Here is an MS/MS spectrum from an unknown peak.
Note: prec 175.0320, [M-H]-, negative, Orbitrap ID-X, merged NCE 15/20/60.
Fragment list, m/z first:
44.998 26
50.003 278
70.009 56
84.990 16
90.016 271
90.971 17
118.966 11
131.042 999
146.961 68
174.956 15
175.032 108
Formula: C6H6F2N2O2
Which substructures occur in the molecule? carboxylic acid, pyrazole
Best-matching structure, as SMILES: O=C(O)c1cc(C)nn1C(F)F
Assigned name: 1-(difluoromethyl)-3-methyl-1H-pyrazole-5-carboxylic acid
